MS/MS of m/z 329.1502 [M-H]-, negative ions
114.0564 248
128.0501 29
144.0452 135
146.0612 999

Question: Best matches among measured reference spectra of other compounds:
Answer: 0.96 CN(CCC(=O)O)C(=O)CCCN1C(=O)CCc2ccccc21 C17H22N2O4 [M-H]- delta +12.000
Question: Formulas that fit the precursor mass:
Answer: C18H22N2O4 (-1.5 ppm), C16H27FN2S2 (-7.5 ppm), C18H22F4O (-9.7 ppm), C13H28FO6P (-9.9 ppm); 49 CHNOPSFCl formulas within 10 ppm
Question: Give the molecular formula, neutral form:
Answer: C18H22N2O4
Question: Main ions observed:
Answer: 146.0612 C9H8NO-, 144.0452 C9H6NO-, 114.0564 C5H8NO2-
Question: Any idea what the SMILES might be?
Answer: O=C(O)C1CCN(C(=O)CCCN2C(=O)CCc3ccccc32)C1
Question: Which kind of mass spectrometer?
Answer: Bruker timsTOF Pro 2
Question: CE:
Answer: 40 eV
Question: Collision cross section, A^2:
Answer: 179.1
